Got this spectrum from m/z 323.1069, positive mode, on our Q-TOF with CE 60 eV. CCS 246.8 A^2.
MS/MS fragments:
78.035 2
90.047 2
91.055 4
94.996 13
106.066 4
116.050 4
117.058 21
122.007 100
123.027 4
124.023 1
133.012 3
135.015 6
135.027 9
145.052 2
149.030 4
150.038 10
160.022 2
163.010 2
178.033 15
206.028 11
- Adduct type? [M+H]+
- Theoretical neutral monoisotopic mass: 322.0987
- Formula, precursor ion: C15H19N2O4S+
- Assign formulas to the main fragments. 206.028 C10H8NO2S+, 178.033 C9H8NOS+, 150.038 C8H8NS+, 122.007 C6H4NS+, 117.058 C8H7N+
- State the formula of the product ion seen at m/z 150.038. C8H8NS+
- Which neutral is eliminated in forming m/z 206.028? C5H11NO2
- What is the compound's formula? C15H18N2O4S
- IHD? 8
- Functional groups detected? ester; amide; lactam; methoxy; thioether; benzene ring
- Canonical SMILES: COC(=O)C(C)CNC(=O)c1ccc2c(c1)NC(=O)C(C)S2
